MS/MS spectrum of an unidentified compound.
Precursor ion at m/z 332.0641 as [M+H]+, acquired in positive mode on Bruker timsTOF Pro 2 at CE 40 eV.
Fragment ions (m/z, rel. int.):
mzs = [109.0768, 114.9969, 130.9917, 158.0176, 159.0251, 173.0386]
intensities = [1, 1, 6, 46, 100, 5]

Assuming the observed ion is [M+H]+, M is 332.0641 - 1.0073 = 331.0568 Da.
Formula: C13H15ClFN3O2S, +3.2 ppm, RDBE 7 (one of 85 candidates at 10 ppm).
My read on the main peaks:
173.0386 C6H9N2O2S+, loss of C7H7ClFN
130.9917 C3H3N2O2S+, loss of C10H13ClFN
Everything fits CC(C)n1cnc(S(=O)(=O)N(C)c2ccc(F)c(Cl)c2)c1, a C13H15ClFN3O2S molecule.
